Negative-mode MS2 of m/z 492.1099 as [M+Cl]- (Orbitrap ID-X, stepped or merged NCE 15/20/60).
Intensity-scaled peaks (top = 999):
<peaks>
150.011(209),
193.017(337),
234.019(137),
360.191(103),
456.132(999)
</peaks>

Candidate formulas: C19H20ClF4N7 (0.0 ppm), C23H24ClN3O5 (+0.1 ppm), C14H26F3NO12 (-0.5 ppm); 133 CHNOPSFCl formulas within 5 ppm. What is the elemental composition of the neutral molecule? C23H24ClN3O5. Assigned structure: O=C(NC(Cc1ccccc1)C(O)C(=O)N1CC(O)C(O)C1)c1cc2cc(Cl)ccc2[nH]1. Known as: Ingliforib.
